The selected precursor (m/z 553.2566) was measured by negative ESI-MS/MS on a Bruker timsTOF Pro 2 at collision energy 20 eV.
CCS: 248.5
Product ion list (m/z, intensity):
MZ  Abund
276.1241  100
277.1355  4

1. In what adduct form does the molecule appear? [2M-H]-
2. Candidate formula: C15H19NO4
3. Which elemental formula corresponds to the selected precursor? C30H37N2O8-
4. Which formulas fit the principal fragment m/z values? 276.1241 C15H18NO4-
5. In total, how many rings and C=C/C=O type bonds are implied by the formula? 7
